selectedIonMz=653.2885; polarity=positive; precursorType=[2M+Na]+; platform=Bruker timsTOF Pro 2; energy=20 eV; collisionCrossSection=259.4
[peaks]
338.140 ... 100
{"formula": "C15H25NO4S", "precursor_ion": "C30H50N2NaO8S2+", "rdbe": "4"}
